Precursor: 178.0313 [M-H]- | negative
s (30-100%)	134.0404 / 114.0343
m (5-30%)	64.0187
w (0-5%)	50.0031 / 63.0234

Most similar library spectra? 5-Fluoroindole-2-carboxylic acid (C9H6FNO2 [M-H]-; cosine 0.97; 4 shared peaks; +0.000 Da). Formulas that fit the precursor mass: C9H6FNO2 (+1.8 ppm), C6H7F2NO3 (-4.6 ppm). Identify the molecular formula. C9H6FNO2. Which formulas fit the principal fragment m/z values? 114.0343 C8H4N-. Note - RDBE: 7. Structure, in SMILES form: O=C(O)c1c[nH]c2ccc(F)cc12. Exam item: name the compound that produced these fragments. 5-fluoro-1H-indole-3-carboxylic acid. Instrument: Orbitrap ID-X. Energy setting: NCE 60.
